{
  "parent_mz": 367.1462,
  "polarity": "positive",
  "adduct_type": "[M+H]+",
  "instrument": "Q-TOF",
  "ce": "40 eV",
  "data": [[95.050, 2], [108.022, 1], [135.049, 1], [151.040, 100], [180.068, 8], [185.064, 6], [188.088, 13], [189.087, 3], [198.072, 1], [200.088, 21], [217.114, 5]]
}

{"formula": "C21H19FN2O3", "groups": "amide; phenol; methoxy; benzene ring; indole; aryl fluoride", "name": "2-[4-(6-fluoro-1H-indol-3-yl)-1,2,3,6-tetrahydropyridine-1-carbonyl]-5-methoxyphenol", "smiles": "COc1ccc(C(=O)N2CC=C(c3c[nH]c4cc(F)ccc34)CC2)c(O)c1"}
